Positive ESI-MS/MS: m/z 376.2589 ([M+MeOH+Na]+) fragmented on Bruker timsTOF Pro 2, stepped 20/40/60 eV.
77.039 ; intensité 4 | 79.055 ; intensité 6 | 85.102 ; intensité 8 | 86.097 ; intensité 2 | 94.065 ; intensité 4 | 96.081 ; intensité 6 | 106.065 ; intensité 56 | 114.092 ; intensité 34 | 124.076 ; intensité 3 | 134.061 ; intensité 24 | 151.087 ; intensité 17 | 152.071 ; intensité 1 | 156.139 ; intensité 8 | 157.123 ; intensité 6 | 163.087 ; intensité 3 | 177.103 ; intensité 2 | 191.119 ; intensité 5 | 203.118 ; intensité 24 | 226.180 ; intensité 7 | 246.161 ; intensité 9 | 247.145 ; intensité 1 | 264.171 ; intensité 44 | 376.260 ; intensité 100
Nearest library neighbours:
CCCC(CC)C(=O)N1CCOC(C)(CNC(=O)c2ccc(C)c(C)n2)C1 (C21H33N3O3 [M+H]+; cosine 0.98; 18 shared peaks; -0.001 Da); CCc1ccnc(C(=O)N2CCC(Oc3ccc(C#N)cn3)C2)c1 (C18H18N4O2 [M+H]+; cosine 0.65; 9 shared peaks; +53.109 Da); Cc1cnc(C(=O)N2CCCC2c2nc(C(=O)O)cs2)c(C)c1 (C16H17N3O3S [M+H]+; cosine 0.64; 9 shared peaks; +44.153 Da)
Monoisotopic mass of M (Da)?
321.2416
Top-ranked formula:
C18H31N3O2
Precursor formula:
C19H35N3NaO3+
Fragment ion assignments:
264.171 C14H22N3O2+; 114.092 C6H12NO+; 106.065 C7H8N+
Which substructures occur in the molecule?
tertiary amine; morpholine; pyrazole
Molecular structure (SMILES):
CCc1nn(C)c(CC)c1CN1CC(CC)OC2(CCOC2)C1
